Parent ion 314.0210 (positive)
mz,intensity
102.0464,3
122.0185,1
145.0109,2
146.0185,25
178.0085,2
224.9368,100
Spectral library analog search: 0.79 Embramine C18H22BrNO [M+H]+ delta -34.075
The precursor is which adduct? [M+H]+
Candidate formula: C13H16BrNOS
Fragment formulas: 224.9368 C9H6BrS+; 146.0185 C9H6S+
What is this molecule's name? 2-[[(7-bromo-1-benzothien-3-yl)methyl](ethyl)amino]ethanol
Which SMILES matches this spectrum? CCN(CCO)Cc1csc2c(Br)cccc12
Which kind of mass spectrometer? Orbitrap ID-X
Energy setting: NCE 60%
